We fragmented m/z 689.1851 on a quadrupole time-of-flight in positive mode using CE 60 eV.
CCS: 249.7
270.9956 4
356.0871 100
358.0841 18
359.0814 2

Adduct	[2M+Na]+
Formula	C16H19N3OS2
Rdbe	9
Smiles	CCN(C(=O)CSc1ncnc2sc3c(c12)CCC3)C1CC1
